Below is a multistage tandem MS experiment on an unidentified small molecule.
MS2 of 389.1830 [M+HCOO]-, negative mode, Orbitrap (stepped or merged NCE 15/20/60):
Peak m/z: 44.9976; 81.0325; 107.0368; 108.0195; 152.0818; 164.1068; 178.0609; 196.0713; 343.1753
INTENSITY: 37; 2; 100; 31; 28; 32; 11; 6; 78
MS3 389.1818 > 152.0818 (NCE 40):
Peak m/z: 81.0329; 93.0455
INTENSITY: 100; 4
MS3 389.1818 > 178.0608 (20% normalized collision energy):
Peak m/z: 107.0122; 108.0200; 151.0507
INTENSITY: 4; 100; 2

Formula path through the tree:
C19H25N4O5- -(C12H15NO4)-> C7H10N3O-
C19H25N4O5- -(C11H17NO3)-> C8H8N3O2-
{"formula": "C18H24N4O3", "smiles": "CCCCOc1ccc(NC(=O)Nc2cnn(C3CCOC3)c2)cc1"}
